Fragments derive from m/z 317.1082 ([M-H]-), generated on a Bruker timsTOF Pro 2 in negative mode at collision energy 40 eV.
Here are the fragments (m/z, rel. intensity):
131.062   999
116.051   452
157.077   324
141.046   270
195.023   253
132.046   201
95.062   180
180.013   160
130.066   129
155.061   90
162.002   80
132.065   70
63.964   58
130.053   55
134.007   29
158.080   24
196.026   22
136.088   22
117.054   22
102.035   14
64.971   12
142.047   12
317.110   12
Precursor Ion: C15H17N4O2S-
Formula: C15H18N4O2S
Groups: nitrile, sulfonamide, benzene ring, pyrazole
Smiles: Cc1cc(C#N)ccc1S(=O)(=O)NC(C)c1cn(C)nc1C
Name: 4-cyano-N-[1-(1,3-dimethyl-1H-pyrazol-4-yl)ethyl]-2-methylbenzene-1-sulfonamide
